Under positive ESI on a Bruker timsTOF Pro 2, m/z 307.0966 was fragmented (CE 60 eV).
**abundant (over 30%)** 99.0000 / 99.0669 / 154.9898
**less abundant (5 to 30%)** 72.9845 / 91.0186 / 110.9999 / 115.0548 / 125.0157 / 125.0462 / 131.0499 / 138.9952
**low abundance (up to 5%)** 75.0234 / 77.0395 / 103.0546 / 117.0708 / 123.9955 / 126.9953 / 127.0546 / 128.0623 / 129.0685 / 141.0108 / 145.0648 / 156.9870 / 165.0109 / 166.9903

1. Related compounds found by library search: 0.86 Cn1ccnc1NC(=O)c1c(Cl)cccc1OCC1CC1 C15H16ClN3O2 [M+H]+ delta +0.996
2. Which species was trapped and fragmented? [M+H]+
3. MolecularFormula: C14H15ClN4O2
4. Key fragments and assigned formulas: 154.9898 C7H4ClO2+; 99.0669 C3H7N4+; 99.0000 C5H4Cl+
5. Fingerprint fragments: 125.0157 = chlorobenzyl
6. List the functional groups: amide; benzene ring; aryl chloride
7. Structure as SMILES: O(CC1CC1)c1cccc(Cl)c1C(=O)Nc1nncn1C
